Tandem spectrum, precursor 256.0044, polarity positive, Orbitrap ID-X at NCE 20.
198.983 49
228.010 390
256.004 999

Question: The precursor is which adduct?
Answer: [M+H]+
Question: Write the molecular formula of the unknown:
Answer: C10H7Cl2N3O
Question: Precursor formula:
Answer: C10H8Cl2N3O+
Question: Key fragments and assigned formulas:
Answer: 228.010 C9H8Cl2N3+; 198.983 C8H5Cl2N2+
Question: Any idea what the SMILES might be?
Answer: O=C1CN2Cc3c(ccc(Cl)c3Cl)NC2=N1
Question: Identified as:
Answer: anagrelide
